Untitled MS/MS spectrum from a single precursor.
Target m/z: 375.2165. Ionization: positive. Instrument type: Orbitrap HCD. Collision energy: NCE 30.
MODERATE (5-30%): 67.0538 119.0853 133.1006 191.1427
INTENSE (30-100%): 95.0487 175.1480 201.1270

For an [M+H-2H2O]+ ion, the uncharged species has mass 375.2165 + 35.0139 = 410.2304 Da.
Entry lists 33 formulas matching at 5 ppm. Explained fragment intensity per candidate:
C22H34O7 -0.2 ppm, 100%
C13H28F2N10O3 -2.5 ppm, 100%
C23H35FO3S +3.1 ppm, 100%
C23H30N4O3 -3.5 ppm, 100%
Rather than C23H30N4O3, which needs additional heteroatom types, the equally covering C22H34O7 is selected (-0.2 ppm, RDBE 6).
Key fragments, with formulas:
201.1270 C14H17O+, loss of C8H14O4
133.1006 C10H13+, loss of C12H18O5
119.0853 C9H11+, loss of C13H20O5
95.0487 C6H7O+, loss of C16H24O4
67.0538 C5H7+, loss of C17H24O5
Pieces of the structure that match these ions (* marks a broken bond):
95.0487 *C(=O)CC(*)(C)C=C
67.0538 *CC(*)(C)C=C
The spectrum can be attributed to Isoforskolin, C22H34O7, C1(O)C(OC(C)=O)C2C(C)(C)CCC(O)C2(C)C2(O)C(=O)CC(C)(C=C)OC12C.
Assign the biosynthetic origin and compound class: Terpenoids / Diterpenoids
Detected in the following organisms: Excoecaria cochinchinensis
